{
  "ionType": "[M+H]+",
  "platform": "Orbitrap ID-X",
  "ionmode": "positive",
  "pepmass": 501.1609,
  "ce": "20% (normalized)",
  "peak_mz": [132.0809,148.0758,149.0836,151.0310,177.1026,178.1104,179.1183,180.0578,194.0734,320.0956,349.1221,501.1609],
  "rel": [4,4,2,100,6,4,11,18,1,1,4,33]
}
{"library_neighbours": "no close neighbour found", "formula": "C26H29ClN2O4S", "fragments": "180.0578 C10H11ClN+, 179.1183 C10H15N2O+, 151.0310 C9H8Cl+", "groups": "alcohol, methoxy, tertiary amine, aniline nitrogen, sulfonamide, benzene ring, aryl chloride", "smiles": "O=S(=O)(c1ccc(OC)cc1)N(CCO)c1ccccc1CN(C)CC=Cc1ccc(Cl)cc1", "name": "kn-93"}
